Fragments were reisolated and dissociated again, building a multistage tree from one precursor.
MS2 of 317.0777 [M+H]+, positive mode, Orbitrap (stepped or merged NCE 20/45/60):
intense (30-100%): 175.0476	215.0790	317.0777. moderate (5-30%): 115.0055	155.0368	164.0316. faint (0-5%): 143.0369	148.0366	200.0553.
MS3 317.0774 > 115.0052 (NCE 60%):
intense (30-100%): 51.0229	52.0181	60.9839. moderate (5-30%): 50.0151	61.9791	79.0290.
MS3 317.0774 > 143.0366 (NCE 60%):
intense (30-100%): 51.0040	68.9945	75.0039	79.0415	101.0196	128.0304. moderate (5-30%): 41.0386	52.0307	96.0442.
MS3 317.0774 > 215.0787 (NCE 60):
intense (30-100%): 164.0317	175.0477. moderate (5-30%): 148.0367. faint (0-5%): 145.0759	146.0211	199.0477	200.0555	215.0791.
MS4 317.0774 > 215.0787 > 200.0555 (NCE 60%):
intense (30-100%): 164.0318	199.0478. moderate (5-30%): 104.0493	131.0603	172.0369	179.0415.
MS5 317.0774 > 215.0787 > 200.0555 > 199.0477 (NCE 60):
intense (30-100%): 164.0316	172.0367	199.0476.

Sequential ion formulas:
C13H13ClF3N4+ -(C9H9F3N2)-> C4H4ClN2+
C13H13ClF3N4+ -(C7H5F3N2)-> C6H8ClN2+
C13H13ClF3N4+ -(C3H3ClN2)-> C10H10F3N2+ -(CH3)-> C9H7F3N2+ -(H)-> C9H6F3N2+
formula	C13H12ClF3N4
smiles	c1(N2CC(Cn3cc(Cl)cn3)C2)ccc(C(F)(F)F)cn1
name	2-{3-[(4-chloro-1H-pyrazol-1-yl)methyl]azetidin-1-yl}-5-(trifluoromethyl)pyridine
